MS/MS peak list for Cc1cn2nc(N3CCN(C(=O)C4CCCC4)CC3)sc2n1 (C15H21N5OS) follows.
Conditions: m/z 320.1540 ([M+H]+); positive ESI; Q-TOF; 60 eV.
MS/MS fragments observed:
167.0382 2 C6H7N4S+
166.1234 13 C10H16NO+
113.0175 50
112.0877 4
110.0727 4
95.0501 7 C6H7O+
86.0069 100
83.9921 2
CCS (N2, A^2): 182.2
